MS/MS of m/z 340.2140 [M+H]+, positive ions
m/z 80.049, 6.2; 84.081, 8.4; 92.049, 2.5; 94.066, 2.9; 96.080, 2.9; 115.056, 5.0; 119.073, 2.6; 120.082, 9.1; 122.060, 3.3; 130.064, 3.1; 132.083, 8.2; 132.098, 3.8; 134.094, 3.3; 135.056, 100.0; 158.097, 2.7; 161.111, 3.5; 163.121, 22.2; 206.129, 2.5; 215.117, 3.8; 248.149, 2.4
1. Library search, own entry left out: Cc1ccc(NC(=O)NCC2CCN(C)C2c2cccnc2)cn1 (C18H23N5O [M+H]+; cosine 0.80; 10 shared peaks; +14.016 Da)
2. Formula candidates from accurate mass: C16H34FNOS2 (+0.4 ppm), C11H27ClFN9 (+1.5 ppm), C19H25N5O (+2.4 ppm); 21 CHNOPSFCl formulas within 10 ppm
3. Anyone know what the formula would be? C19H25N5O
4. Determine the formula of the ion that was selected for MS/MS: C19H26N5O+
5. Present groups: tertiary amine; urea; pyridine; pyrrolidine
6. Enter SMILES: N(C(=O)N(C)CC1CCN(C)C1c1cccnc1)c1ccc(C)nc1
7. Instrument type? Bruker timsTOF Pro 2
8. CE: 40 eV
9. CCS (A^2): 186.1
